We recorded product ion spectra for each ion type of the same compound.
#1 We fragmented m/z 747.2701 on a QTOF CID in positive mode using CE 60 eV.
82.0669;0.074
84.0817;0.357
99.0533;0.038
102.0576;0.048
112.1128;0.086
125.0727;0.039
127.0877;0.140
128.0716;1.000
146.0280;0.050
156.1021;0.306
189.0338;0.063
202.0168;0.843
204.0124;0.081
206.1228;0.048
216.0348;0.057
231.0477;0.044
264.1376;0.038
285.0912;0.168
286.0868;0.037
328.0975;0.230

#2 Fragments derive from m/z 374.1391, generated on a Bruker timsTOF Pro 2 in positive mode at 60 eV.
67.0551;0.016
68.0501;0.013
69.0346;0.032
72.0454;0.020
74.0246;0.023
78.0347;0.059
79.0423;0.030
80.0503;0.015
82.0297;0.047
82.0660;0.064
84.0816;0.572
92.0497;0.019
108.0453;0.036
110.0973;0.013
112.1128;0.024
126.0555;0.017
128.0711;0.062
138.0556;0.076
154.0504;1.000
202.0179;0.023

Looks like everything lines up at 373.1314 from 747.2701 as [2M+H]+; 373.1318 from 374.1391 as [M+H]+ neutral.
FORMULA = C15H23N3O6S
FRAGMENTS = from the [2M+H]+ precursor, 202.0168 C7H8NO4S+; 156.1021 C8H14NO2+; 128.0716 C6H10NO2+; 127.0877 C6H11N2O+; 84.0817 C5H10N+
SMILES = N(C1CCN(C(=O)OCC)CC1)S(=O)(=O)c1cc(C(=O)OC)n(C)c1
